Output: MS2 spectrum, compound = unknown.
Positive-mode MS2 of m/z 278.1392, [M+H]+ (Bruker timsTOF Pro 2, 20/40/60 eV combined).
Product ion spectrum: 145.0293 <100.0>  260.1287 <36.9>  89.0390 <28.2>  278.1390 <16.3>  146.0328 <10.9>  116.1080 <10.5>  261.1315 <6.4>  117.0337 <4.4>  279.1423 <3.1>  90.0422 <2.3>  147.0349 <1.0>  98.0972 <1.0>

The [M+H]+ assignment implies a neutral mass of 278.1392 - 1.0073 = 277.1319 Da.
Of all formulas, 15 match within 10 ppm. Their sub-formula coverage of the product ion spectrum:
C8H19N7O2S -0.6 ppm, 69%
C15H19NO4 +1.9 ppm, 83%
C12H20FNO5 -2.3 ppm, 67%
C10H20ClN5O2 +4.9 ppm, 68%
In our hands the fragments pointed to C15H19NO4: +1.9 ppm, RDBE 7.
Peak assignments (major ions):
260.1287 C15H18NO3+, loss of water (H2O)
145.0293 C9H5O2+, loss of C6H15NO2
117.0337 C8H5O+, loss of C7H15NO3
116.1080 C6H14NO+, loss of C9H6O3
89.0390 C7H5+, loss of C8H15NO4
Taken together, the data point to c1(C(=O)N(C)CC(C)(CO)CO)coc2ccccc12 (C15H19NO4).
